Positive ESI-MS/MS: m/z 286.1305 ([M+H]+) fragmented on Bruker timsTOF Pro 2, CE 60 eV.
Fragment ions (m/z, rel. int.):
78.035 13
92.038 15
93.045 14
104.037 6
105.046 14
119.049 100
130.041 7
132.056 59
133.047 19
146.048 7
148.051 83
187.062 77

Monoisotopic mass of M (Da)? 285.1226. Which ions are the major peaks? 148.051 C7H6N3O+; 132.056 C7H6N3+; 105.046 C6H5N2+; 93.045 C5H5N2+; 92.038 C5H4N2+. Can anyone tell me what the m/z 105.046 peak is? C6H5N2+. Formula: C14H15N5O2. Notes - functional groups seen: pyridine; pyrimidine. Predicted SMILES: c1(=O)c2ccncc2ncn1Cc1noc(C(C)(C)C)n1.
